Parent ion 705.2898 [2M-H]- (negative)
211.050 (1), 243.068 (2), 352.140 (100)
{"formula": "C18H19N5O3", "fragments": "352.140 C18H18N5O3-", "rdbe": "12", "groups": "amide, methoxy, benzene ring, pyridine, pyrrolidine", "smiles": "COC1CN(C(=O)c2cc(O)nc3ccccc23)CC1c1cn(C)nn1", "instrument": "Bruker timsTOF Pro 2", "collision_energy": "40 eV", "ccs": "245.2"}
